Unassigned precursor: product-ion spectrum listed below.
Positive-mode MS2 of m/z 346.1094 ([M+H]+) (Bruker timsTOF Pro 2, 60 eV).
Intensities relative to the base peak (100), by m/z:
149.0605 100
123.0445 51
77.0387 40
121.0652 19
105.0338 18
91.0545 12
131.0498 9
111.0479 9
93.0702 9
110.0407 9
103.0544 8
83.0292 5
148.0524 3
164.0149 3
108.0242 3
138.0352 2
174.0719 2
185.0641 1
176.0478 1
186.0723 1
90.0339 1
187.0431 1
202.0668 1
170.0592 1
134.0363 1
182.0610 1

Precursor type [M+H]+; M(neutral) = 346.1094 - 1.0073 = 345.1021 Da.
Mass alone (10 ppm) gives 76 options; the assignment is C18H16FNO5, error +2.5 ppm, RDBE 11.
Reading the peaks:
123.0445 C7H7O2+, loss of C11H10FNO3
121.0652 C8H9O+, loss of C10H8FNO4
111.0479 C6H6FN+, loss of C12H11O5
110.0407 C6H5FN+, loss of C12H12O5
105.0338 C7H5O+, loss of C11H12FNO4; benzoyl
103.0544 C8H7+, loss of C10H10FNO5
93.0702 C7H9+, loss of C11H8FNO5
91.0545 C7H7+, loss of C11H10FNO5; benzyl/tropylium
77.0387 C6H5+, loss of C12H12FNO5; phenyl
Conclusion: methyl 5-[2-(2,3-dihydro-1,4-benzodioxin-6-yl)acetamido]-2-fluorobenzoate, C18H16FNO5, COC(=O)c1cc(NC(=O)Cc2ccc3c(c2)OCCO3)ccc1F.
